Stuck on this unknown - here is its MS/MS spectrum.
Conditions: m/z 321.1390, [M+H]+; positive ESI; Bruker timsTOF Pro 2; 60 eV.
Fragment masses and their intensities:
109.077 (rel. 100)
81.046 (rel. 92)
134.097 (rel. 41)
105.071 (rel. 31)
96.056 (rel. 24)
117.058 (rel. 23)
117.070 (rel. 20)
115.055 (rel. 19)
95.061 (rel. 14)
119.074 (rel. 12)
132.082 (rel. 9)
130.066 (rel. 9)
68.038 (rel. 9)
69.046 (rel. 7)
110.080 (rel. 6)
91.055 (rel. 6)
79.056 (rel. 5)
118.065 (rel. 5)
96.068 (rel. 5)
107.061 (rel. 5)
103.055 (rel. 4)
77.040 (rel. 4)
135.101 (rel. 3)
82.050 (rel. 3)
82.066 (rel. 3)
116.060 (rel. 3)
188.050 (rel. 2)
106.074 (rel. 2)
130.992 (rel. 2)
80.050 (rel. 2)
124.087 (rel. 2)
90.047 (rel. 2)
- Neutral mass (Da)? 320.1307
- Composition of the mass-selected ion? C15H21N4O2S+
- Interpreted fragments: 134.097 C9H12N+; 117.058 C8H7N+; 109.077 C6H9N2+; 105.071 C8H9+; 81.046 C4H5N2+
- The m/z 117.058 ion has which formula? C8H7N+
- Neutral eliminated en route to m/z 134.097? C6H9N3O2S
- Elemental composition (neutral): C15H20N4O2S
- RDBE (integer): 8
- Structural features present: sulfonamide; benzene ring; pyrazole
- Identify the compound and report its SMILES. O=S(=O)(NCCCn1cccn1)N1CCc2ccccc2C1
